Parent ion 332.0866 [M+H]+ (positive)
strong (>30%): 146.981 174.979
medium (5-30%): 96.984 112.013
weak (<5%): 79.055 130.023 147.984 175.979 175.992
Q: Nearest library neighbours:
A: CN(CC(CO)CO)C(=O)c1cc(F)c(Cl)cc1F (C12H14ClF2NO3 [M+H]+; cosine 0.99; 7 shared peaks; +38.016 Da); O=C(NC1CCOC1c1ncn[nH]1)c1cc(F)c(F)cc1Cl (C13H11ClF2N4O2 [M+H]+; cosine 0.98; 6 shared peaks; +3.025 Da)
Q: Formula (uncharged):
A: C15H16ClF2NO3
Q: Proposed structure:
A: O=C(O)CC1CCCN(C(=O)c2cc(F)c(F)cc2Cl)CC1
Q: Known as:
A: 2-[1-(2-chloro-4,5-difluorobenzoyl)azepan-4-yl]acetic acid
Q: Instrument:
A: Bruker timsTOF Pro 2
Q: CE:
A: 60 eV
Q: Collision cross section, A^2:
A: 167.8
